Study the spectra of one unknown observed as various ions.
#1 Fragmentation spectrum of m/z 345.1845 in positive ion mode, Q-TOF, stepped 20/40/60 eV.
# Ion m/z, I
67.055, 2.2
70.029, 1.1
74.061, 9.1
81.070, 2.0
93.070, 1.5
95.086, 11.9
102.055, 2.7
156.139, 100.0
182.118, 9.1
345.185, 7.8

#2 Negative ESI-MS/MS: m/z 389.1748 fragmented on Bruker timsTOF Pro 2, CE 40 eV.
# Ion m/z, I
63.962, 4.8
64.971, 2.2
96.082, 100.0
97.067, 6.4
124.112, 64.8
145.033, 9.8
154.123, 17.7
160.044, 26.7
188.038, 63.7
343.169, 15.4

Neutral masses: 344.1772 from 345.1845 as [M+H]+, 344.1766 from 389.1748 as [M+HCOO]-.
FORMULA: C16H28N2O4S
FRAGMENTS: from the [M+HCOO]- precursor, 188.038 C7H10NO3S-; 160.044 C6H10NO2S-; 154.123 C9H16NO-; 124.112 C8H14N-; 96.082 C6H10N-
NAME: 6-cyclobutyl-N-[(1,1-dioxo-1lambda6-thian-4-yl)methyl]-1,4-oxazepane-4-carboxamide
SMILES: O=C(NCC1CCS(=O)(=O)CC1)N1CCOCC(C2CCC2)C1
